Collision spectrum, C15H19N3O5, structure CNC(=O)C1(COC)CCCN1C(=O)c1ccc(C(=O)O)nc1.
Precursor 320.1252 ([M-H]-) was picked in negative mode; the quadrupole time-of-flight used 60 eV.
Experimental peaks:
S, 30-100% at m/z 201.0679 [C11H9N2O2-]	188.0469 [C9H6N3O2-]	145.0416 [C8H5N2O-]	78.0355 [C5H4N-].
M, 5-30% at m/z 185.0713	183.0565 [C11H7N2O-]	174.0561 [C10H8NO2-]	173.0497 [C10H7NO2-]	173.0361 [C9H5N2O2-]	133.0422 [C7H5N2O-]	122.0260 [C6H4NO2-]	84.0451 [C4H6NO-].
CCS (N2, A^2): 186.6
